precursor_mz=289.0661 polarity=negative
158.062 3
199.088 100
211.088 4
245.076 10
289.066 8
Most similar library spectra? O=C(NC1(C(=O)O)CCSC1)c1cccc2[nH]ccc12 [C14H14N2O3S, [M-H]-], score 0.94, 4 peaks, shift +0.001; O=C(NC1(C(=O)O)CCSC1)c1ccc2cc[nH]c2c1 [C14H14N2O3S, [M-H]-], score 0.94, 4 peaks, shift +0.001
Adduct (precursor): [M-H]-
exact_mass_neutral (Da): 290.0725
Molecular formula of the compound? C14H14N2O3S
Determine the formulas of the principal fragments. 245.076 C13H13N2OS-, 211.088 C13H11N2O-, 199.088 C12H11N2O-
Best-matching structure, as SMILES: O=C(NC1(C(=O)O)CCSC1)c1ccc2[nH]ccc2c1
Which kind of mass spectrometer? Bruker timsTOF Pro 2
CE: 20 eV
